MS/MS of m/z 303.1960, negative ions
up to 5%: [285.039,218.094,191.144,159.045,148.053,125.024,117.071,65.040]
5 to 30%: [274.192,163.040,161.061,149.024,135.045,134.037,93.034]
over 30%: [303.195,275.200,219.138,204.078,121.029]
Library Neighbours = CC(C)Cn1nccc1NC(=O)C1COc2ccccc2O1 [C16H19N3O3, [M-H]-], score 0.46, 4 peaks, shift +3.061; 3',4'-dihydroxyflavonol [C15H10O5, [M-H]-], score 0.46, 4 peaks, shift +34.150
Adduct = [M-H]-
Candidate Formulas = C19H28O3 (-1.9 ppm), C12H25FN6O2 (+3.2 ppm), C12H28N6OS (-4.1 ppm); 6 CHNOPSFCl formulas within 5 ppm
Formula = C19H28O3
Np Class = Polyketides; Aromatic polyketides
Groups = aldehyde, phenol, benzene ring, prenyl
Smiles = CCCCCCCc1c(O)cc(CC=C(C)C)c(O)c1C=O
Name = Flavoglaucin
Instrument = Orbitrap ID-X, MSn scans merged into one pseudo-MS2
Collision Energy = merged NCE 20/40/45/60
